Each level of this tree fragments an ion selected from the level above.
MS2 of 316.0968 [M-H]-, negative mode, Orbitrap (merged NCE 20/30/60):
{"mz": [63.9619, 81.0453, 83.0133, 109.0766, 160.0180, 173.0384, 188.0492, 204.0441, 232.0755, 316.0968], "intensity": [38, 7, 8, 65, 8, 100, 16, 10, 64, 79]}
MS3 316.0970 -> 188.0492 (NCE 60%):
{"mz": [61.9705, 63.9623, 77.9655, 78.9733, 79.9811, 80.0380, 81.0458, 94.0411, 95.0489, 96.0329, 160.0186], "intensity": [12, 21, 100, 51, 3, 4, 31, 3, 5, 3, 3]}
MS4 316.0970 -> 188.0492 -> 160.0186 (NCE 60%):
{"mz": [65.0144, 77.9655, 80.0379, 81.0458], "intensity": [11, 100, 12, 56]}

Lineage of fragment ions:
C12H18N3O5S- -(C6H8O3)-> C6H10N3O2S- -(C2H4)-> C4H6N3O2S-
{"formula": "C12H19N3O5S", "smiles": "C(=O)(O)CC1CN(S(=O)(=O)c2cn(CC)c(C)n2)CCO1"}
